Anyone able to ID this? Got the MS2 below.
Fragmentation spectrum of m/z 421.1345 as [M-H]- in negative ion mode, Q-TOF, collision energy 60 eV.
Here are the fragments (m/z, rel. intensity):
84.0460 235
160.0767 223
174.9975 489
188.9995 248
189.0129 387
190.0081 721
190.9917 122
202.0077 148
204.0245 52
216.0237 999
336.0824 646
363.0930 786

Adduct [M-H]- -> M = 421.1345 + 1.0073 = 422.1418 Da
Of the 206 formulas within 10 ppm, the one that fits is C22H22N4O3S (+1.2 ppm, RDBE 14).
Proposed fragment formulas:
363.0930 C19H15N4O2S-, loss of C3H6O
336.0824 C18H14N3O2S-, loss of C4H7NO
216.0237 C10H6N3OS-, loss of C12H15NO2
202.0077 C9H4N3OS-, loss of C13H17NO2
190.0081 C8H4N3OS-, loss of C14H17NO2
189.0129 C9H5N2OS-, loss of C13H16N2O2
174.9975 C8H3N2OS-, loss of C14H18N2O2
160.0767 C10H10NO-, loss of C12H11N3O2S
84.0460 C4H6NO-, loss of C18H15N3O2S
Matched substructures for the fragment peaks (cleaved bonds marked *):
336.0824 *c1nc2ccc(NC(=O)c3cccc(N4CCCC4=O)c3)cc2s1
174.9975 *C(=O)Nc1ccc2nc(*)sc2c1
160.0767 *c1cccc(N2CCCC2=O)c1
84.0460 *N1CCCC1=O
The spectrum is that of N-[2-(morpholin-4-yl)-1,3-benzothiazol-6-yl]-3-(2-oxopyrrolidin-1-yl)benzamide, C22H22N4O3S, SMILES O=C(Nc1ccc2nc(N3CCOCC3)sc2c1)c1cccc(N2CCCC2=O)c1.
